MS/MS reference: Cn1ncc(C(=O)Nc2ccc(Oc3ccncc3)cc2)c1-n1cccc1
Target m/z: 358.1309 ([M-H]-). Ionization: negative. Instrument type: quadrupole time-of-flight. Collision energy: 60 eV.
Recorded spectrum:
# peak_mz	Abund
234.063	27
156.034	585
155.071	57
155.062	71
155.059	54
146.073	41
134.026	42
133.014	25
117.047	27
102.034	27
94.030	113
91.032	20
79.030	188
66.036	1000
64.007	177
CCS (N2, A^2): 194.6
